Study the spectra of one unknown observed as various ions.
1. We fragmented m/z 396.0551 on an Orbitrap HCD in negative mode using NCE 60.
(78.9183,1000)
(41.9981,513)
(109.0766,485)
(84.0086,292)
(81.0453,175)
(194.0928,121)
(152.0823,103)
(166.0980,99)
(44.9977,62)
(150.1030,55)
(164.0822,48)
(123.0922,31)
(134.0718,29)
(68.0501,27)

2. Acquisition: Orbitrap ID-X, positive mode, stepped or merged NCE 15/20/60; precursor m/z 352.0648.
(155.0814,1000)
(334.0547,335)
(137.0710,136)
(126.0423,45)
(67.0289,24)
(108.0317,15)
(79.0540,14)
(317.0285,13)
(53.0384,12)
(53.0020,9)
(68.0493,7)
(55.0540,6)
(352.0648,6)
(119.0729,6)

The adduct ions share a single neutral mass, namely 351.0569 from 396.0551 as [M+HCOO]-; 351.0575 from 352.0648 as [M+H]+.
Candidate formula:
C15H18BrN3O2
Key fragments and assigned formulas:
from the [M+H]+ precursor, 334.0547 C15H17BrN3O+, 137.0710 C7H9N2O+
Assigned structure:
CCCc1cc(C(=O)NCC(O)c2cccc(Br)c2)n[nH]1
